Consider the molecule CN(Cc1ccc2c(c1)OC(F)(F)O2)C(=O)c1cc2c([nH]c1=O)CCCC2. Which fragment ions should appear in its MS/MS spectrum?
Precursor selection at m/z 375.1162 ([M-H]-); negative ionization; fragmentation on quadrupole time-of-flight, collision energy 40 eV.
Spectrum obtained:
dominant (above 30% of base peak) | 205.0986 [C11H13N2O2-] / 234.0930 / 263.1196 [C17H15N2O-] / 291.1141 [C18H15N2O2-] / 342.0832 [C18H12F2N2O3-]
intermediate (5-30%) | 147.0686 [C9H9NO-] / 148.0765 [C9H10NO-] / 237.1038 [C15H13N2O-] / 248.0974 / 266.1076 / 276.0914 [C14H13FN2O3-] / 279.0905 / 294.1013 [C17H14N2O3-] / 309.1251 [C18H17N2O3-] / 357.1064 [C19H15F2N2O3-] / 375.1171 [C19H17F2N2O4-]
